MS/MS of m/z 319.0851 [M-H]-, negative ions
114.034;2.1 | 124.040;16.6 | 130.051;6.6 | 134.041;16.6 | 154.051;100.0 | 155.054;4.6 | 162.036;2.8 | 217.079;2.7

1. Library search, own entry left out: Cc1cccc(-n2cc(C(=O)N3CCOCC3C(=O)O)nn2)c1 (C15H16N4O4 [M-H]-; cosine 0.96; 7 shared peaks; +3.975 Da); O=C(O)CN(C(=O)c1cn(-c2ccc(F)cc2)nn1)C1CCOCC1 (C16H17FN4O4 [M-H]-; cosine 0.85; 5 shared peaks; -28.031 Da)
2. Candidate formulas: C14H19ClF2N2S (-0.6 ppm), C14H13FN4O4 (+0.9 ppm), C9H19F2N2O6P (-7.8 ppm); 75 CHNOPSFCl formulas within 10 ppm
3. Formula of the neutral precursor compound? C14H13FN4O4
4. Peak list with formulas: 130.051 C5H8NO3-, 124.040 C6H6NO2-
5. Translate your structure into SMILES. O=C(O)C1COCCN1C(=O)c1cn(-c2ccc(F)cc2)nn1
6. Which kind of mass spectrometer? Bruker timsTOF Pro 2
7. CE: 40 eV
8. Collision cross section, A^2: 173.1
